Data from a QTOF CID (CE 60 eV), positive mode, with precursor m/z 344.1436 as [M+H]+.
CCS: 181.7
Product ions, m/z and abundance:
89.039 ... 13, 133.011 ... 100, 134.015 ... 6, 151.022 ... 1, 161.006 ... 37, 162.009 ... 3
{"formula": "C18H21N3O2S", "smiles": "O=C(c1ccc2sccc2c1)N1CCC(N2CCCNC2=O)CC1"}
